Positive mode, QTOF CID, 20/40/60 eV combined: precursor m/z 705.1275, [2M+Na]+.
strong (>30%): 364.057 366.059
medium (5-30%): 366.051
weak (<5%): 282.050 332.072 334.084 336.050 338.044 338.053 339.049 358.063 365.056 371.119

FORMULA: C16H12ClN5O2
PRECURSOR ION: C32H24Cl2N10NaO4+
FRAGMENTS: 364.057 C16H12ClN5NaO2+
